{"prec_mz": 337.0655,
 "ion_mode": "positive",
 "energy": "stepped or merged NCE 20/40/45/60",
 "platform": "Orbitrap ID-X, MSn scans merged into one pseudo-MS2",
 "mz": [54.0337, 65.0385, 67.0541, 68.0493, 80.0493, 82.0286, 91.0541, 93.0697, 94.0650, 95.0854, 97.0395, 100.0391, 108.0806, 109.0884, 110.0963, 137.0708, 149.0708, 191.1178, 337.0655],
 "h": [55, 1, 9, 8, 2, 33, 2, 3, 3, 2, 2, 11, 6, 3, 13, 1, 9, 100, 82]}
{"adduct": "[M+H]+", "fragments": "191.1178 C11H15N2O+, 82.0286 C4H4NO+, 54.0337 C3H4N+", "formula": "C14H17BrN4O", "rdbe": "8", "groups": "tertiary amine; piperidine; pyrrolidine; pyrazole; aryl bromide", "smiles": "Brc1cnn(C2CC3CCC(C2)N3Cc2cocn2)c1"}
